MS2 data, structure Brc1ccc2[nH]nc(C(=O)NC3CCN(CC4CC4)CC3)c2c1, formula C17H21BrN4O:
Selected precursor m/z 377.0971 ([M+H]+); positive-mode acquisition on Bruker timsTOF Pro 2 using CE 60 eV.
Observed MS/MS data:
m/z	INTENSITY	Ion
222.9511	1.00	C8H4BrN2O+
84.0820	0.38	C5H10N+
138.1285	0.23	C9H16N+
110.0979	0.13	C7H12N+
96.0817	0.11	C6H10N+
167.9457	0.11
82.0670	0.08	C5H8N+
116.0374	0.05	C7H4N2+
194.9575	0.03	C7H4BrN2+
122.0971	0.03	C8H12N+
221.9678	0.03	C8H5BrN3+
166.9493	0.02
